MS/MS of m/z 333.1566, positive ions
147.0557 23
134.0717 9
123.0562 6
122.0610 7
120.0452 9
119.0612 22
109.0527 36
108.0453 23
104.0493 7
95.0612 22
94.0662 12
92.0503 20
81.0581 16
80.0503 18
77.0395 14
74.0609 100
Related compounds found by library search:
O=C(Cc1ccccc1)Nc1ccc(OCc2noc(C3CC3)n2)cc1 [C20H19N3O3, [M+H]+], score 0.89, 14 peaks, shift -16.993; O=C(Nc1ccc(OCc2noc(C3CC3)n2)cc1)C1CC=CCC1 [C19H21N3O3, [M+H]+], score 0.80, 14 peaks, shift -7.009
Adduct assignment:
[M+H]+
What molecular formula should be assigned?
C16H20N4O4
Exercise: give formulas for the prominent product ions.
147.0557 C8H7N2O+; 119.0612 C7H7N2+; 108.0453 C6H6NO+; 95.0612 C5H7N2+; 74.0609 C3H8NO+
Indicative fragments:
77.0395 = phenyl
Translate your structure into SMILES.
COCC(N)C(=O)Nc1ccc(OCc2noc(C3CC3)n2)cc1
MS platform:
Bruker timsTOF Pro 2
CE:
60 eV
CCS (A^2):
188.3
